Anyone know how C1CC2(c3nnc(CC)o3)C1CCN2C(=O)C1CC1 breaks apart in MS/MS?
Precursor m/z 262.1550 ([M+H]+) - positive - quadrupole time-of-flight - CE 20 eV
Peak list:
30-100%:
194.129 [C10H16N3O+],262.155 [C14H20N3O2+]
5-30%:
69.034 [C4H5O+],82.065 [C5H8N+],96.081 [C6H10N+],121.076 [C7H9N2+],138.103 [C7H12N3+],139.087 [C7H11N2O+],206.129 [C11H16N3O+]
0-5%:
113.071,164.108 [C10H14NO+],176.118 [C10H14N3+],177.103 [C10H13N2O+],234.124 [C12H16N3O2+]
CCS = 160.2
